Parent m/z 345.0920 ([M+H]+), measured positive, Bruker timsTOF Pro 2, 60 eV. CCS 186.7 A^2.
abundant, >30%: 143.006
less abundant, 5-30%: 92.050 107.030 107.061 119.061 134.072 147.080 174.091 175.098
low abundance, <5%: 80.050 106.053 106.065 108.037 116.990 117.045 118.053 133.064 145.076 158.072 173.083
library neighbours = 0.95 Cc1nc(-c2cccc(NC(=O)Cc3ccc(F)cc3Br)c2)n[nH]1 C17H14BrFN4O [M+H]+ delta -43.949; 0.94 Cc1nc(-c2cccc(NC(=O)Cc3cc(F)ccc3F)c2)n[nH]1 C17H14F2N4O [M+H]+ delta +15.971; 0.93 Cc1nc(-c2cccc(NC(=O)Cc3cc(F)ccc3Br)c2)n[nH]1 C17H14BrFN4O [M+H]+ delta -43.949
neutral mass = 344.0840
formula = C17H14ClFN4O
fragments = 175.098 C9H11N4+; 143.006 C7H5ClF+; 108.037 C7H5F+; 107.030 C7H4F+; 92.050 C6H6N+
smiles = Cc1nc(-c2cccc(NC(=O)Cc3ccc(F)cc3Cl)c2)n[nH]1
